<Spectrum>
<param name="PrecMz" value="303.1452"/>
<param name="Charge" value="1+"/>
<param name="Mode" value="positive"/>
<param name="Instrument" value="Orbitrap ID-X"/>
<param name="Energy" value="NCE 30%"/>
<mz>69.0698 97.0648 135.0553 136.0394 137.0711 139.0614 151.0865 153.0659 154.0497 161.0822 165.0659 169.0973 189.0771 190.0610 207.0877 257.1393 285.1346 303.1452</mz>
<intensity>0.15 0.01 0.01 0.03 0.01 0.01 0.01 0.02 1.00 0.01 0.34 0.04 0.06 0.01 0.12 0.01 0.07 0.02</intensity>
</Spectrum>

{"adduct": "[M+H]+", "neutral_mass": "302.1379", "formula": "C15H18N4O3", "smiles": "C(=O)(NCc1noc(C2CCCC2)n1)c1coc(C2CC2)n1"}
